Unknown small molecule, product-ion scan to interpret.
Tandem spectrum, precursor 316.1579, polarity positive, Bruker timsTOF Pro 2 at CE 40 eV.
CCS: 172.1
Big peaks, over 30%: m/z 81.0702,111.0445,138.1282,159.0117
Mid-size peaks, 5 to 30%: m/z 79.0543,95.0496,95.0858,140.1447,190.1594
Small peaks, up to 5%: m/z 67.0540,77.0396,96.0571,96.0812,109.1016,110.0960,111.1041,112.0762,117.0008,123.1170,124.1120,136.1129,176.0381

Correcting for [M+H]+, the parent compound comes out at 316.1579 - 1.0073 = 315.1506 Da.
Exam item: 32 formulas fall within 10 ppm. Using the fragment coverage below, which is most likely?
C13H19F2N5O2 -0.2 ppm, 99%
C15H25NO4S +0.6 ppm, 100%
C15H23ClFN3O -2.4 ppm, 78%
C16H18FN5O +3.4 ppm, 78%
Since C15H25NO4S explains more fragment intensity than any rival, it was chosen (+0.6 ppm, RDBE 4).
MS2 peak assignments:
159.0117 C6H7O3S+, loss of C9H19NO
140.1447 C9H18N+, loss of C6H8O4S
138.1282 C9H16N+, loss of C6H10O4S
95.0858 C7H11+, loss of C8H15NO4S
95.0496 C6H7O+, loss of C9H19NO3S
81.0702 C6H9+, loss of C9H17NO4S
79.0543 C6H7+, loss of C9H19NO4S
Q: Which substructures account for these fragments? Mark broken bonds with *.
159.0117 *S(=O)(=O)c1cc(C)oc1C
140.1447 *CCC1(CN*)CCCCC1
138.1282 *CCC1(CN*)CCCCC1
95.0496 *c1cc(C)oc1C
The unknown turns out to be N-{[1-(2-hydroxyethyl)cyclohexyl]methyl}-2,5-dimethylfuran-3-sulfonamide; its formula is C15H25NO4S and its SMILES is Cc1cc(S(=O)(=O)NCC2(CCO)CCCCC2)c(C)o1.
